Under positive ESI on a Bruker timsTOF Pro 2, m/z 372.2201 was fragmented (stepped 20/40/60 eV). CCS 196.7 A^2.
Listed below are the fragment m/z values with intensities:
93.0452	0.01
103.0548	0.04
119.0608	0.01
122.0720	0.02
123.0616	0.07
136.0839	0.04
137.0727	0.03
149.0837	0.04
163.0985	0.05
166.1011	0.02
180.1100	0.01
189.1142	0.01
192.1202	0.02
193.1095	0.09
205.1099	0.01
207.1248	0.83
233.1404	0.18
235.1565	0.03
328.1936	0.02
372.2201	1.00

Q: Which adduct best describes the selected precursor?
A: [M+H]+
Q: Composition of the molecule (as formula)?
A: C20H26FN5O
Q: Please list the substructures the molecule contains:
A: tertiary amine, aniline nitrogen, benzene ring, piperazine, morpholine, pyrimidine, aryl fluoride
Q: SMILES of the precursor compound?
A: Fc1ccccc1CCN1CCN(c2cc(N3CCOCC3)ncn2)CC1
